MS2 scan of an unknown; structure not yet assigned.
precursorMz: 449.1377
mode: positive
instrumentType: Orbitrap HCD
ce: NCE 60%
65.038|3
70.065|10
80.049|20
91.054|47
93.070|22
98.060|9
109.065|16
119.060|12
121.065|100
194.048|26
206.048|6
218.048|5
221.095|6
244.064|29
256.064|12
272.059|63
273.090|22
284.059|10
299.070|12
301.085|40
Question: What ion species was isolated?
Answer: [M+H]+
Question: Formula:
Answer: C24H21ClN4O3
Question: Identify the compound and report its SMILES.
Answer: COc1ccccc1CC(=O)N1CCc2c(nc3cc(-c4ccccc4Cl)[nH]n3c2=O)C1
